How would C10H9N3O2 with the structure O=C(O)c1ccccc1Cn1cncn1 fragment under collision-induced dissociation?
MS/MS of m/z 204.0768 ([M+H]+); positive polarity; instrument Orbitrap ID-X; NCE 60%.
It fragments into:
strong (>30%): 70.0397 [C2H4N3+] 79.0539 [C6H7+] 95.0489 [C6H7O+] 135.0439 [C8H7O2+]
medium (5-30%): 77.0383 [C6H5+] 105.0445 107.0489 [C7H7O+] 133.0283 [C8H5O2+]
